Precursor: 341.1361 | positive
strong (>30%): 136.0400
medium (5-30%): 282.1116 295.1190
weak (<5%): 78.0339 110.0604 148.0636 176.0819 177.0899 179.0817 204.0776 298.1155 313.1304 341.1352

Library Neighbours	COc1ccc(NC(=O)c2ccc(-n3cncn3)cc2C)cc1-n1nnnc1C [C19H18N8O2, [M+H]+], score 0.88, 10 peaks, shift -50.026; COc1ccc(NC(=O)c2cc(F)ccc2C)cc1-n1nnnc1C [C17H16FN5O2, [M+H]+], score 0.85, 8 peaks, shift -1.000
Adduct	[M+H]+
Formula	C16H16N6O3
Fragments	136.0400 C7H6NO2+
Smiles	COc1ccc(NC(=O)c2cccnc2OC)cc1-n1nnnc1C
Instrument	Bruker timsTOF Pro 2
Collision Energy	20 eV
Ccs	187.0
